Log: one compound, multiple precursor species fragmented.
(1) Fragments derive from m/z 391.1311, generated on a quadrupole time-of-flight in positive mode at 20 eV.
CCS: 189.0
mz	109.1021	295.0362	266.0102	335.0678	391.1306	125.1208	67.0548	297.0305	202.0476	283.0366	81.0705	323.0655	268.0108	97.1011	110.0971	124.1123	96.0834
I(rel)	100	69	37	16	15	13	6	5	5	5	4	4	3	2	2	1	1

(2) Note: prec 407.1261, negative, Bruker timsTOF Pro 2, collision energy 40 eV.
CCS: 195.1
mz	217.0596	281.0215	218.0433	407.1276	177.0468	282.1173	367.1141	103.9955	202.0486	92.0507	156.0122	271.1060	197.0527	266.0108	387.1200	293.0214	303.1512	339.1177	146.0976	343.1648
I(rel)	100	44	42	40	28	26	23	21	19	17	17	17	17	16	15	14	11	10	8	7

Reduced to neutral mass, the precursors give 408.1344 from 391.1311 as [M+H-H2O]+; 408.1334 from 407.1261 as [M-H]-.
Elemental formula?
C17H23F3N2O4S
Label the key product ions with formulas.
from the [M+H-H2O]+ precursor, 335.0678 C13H14F3N2O3S+; 295.0362 C10H10F3N2O3S+; 266.0102 C9H7F3NO3S+; 125.1208 C8H15N+; 109.1021 C8H13+
Give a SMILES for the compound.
CC(C)C(O)C1(CNS(=O)(=O)c2ccc(C(=O)NCC(F)(F)F)cc2)CC1
